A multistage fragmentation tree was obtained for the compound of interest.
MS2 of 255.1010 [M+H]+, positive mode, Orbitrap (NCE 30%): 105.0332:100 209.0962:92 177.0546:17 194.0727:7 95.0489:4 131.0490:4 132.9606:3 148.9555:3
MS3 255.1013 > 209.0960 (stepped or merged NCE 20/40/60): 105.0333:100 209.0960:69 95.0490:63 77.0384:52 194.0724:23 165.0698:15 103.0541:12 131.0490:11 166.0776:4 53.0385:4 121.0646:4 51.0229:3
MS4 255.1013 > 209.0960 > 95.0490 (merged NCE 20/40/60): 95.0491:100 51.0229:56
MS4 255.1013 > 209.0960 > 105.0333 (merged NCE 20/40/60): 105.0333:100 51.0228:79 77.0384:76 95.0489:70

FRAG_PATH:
C16H15O3+ -(CH2O2)-> C15H13O+ -(C8H8)-> C7H5O+
So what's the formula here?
C16H14O3
SMILES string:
CC(C(=O)O)c1cccc(C(=O)c2ccccc2)c1
What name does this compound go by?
Dexketoprofen
